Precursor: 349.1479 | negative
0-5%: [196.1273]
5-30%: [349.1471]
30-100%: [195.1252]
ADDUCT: [M-H]-
CANDIDATE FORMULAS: C17H20F2N4O2 (-0.7 ppm), C10H20F2N10S (-2.7 ppm), C16H24F2O6 (+3.1 ppm); 61 CHNOPSFCl formulas within 10 ppm
FORMULA: C17H20F2N4O2
PRECURSOR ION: C17H19F2N4O2-
SMILES: n1c(COC)n[nH]c1C1CCCCN1C(=O)Cc1cccc(F)c1F
INSTRUMENT: Bruker timsTOF Pro 2
COLLISION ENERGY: 20 eV
CCS: 182.3
